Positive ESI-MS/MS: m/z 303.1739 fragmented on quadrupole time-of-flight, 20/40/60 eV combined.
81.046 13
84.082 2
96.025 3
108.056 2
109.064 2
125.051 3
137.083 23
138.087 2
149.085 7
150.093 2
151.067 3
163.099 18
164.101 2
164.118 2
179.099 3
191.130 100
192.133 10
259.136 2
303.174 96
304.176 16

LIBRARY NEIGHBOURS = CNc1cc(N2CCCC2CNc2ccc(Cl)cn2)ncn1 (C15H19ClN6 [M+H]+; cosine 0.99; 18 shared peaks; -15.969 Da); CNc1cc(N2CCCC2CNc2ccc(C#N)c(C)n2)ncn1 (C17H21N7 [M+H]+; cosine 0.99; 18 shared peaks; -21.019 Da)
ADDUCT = [M+H]+
FORMULA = C15H19FN6
SMILES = CNc1cc(N2CCCC2CNc2ccc(F)cn2)ncn1
